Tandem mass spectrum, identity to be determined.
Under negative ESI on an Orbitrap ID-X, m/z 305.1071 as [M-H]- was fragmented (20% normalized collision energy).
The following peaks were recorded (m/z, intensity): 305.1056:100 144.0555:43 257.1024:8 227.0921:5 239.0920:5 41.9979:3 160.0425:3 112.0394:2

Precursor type [M-H]-; M(neutral) = 305.1071 + 1.0073 = 306.1144 Da.
21 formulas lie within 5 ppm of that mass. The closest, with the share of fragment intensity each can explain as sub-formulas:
C14H18N4O2S -2.2 ppm, 100%
C12H12F2N8 -3.0 ppm, 66%
C14H15F5N2 -3.8 ppm, 61%
Alternative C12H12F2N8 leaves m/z 257.1024 unexplained; C14H18N4O2S annotates it as C13H13N4O2-.
C14H18N4O2S was retained as the molecular formula: -2.2 ppm, RDBE 8, best fragment agreement.
Explaining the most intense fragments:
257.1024 C13H13N4O2-, loss of methanethiol (CH4S)
239.0920 C13H11N4O-, loss of CH6OS
227.0921 C12H11N4O-, loss of C2H6OS
144.0555 C8H6N3-, loss of C6H11NO2S
41.9979 CNO-, loss of C13H17N3OS; cyanate
Fragment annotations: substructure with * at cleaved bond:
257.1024 *CCC(CO)NC(=O)c1cc(-c2ccccn2)n[nH]1
239.0920 *CCC(C*)NC(=O)c1cc(-c2ccccn2)n[nH]1
144.0555 *c1cc(-c2ccccn2)n[nH]1
Conclusion: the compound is CSCCC(CO)NC(=O)c1cc(-c2ccccn2)n[nH]1, formula C14H18N4O2S.
